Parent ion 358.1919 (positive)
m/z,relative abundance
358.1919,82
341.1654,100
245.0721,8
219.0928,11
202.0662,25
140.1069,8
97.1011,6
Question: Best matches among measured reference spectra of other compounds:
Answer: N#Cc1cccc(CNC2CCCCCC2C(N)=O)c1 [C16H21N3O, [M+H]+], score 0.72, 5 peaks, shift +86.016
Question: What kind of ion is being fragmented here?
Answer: [M+H]+
Question: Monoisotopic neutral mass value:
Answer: 357.1853
Question: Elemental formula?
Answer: C20H24FN3O2
Question: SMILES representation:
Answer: CC1(N)CCCCC1C(=O)NCc1ccc(Oc2cccnc2)c(F)c1
Question: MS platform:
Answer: Orbitrap ID-X
Question: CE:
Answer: NCE 20
